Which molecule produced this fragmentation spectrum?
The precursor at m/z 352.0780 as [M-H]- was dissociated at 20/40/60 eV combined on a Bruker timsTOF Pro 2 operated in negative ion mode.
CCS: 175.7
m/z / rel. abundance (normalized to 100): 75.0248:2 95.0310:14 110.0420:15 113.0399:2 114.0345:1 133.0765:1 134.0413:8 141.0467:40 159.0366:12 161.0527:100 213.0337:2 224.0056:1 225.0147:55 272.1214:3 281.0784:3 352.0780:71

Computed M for [M-H]-: 352.0780 + 1.0073 = 353.0853
Accurate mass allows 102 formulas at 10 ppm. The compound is C15H16FN3O4S (+2.0 ppm, 9 rings plus double bonds).
Proposed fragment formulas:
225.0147 C9H6FN2O2S-, loss of C6H9NO2
161.0527 C9H6FN2-, loss of C6H9NO4S
159.0366 C9H4FN2-, loss of C6H11NO4S
95.0310 C6H4F-, loss of C9H11N3O4S
Suggested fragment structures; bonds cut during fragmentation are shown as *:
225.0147 *S(=O)(=O)c1cnn(-c2ccccc2F)c1
161.0527 *c1cnn(-c2ccccc2F)c1
159.0366 *c1cnn(-c2ccccc2F)c1
95.0310 *c1ccccc1F
Formula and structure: C15H16FN3O4S; O=C(O)C1CCCCN1S(=O)(=O)c1cnn(-c2ccccc2F)c1
